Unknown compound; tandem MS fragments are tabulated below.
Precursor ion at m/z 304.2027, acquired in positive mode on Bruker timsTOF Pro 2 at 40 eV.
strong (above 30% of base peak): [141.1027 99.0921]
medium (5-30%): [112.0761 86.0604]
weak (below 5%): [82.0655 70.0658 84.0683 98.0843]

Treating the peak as [M+H]+ leaves a neutral of 304.2027 - 1.0073 = 303.1954 Da.
Formula: C17H25N3O2, +2.5 ppm, RDBE 7 (one of 10 candidates at 10 ppm).
How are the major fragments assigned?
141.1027 C7H13N2O+, loss of C10H13NO
112.0761 C6H10NO+, loss of C11H16N2O
99.0921 C5H11N2+, loss of C12H15NO2
86.0604 C4H8NO+, loss of C13H18N2O
82.0655 C5H8N+, loss of C12H18N2O2
Bond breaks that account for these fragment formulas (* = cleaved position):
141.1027 *CN1CCN(C(C)=O)CC1
112.0761 *CCN(CC*)C(C)=O
99.0921 *CN1CCN(*)CC1
Annotation: CC(=O)N1CCN(CCC(=O)Nc2cccc(C)c2C)CC1, C17H25N3O2
